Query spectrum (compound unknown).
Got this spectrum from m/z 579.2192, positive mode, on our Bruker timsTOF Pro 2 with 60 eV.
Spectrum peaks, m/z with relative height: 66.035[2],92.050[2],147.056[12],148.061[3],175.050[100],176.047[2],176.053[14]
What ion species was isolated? [2M+H]+
Mass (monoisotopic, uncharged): 289.1063
Identify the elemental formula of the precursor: C28H31N6O8+
Fragmentation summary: 175.050 C9H7N2O2+; 147.056 C8H7N2O+
Calculated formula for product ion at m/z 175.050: C9H7N2O2+
Which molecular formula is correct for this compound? C14H15N3O4
What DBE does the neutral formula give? 9
Substructure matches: carboxylic acid; amide; benzene ring; pyrrolidine; imidazole
Structure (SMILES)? Cn1c(=O)[nH]c2ccc(C(=O)N3CCCC3C(=O)O)cc21
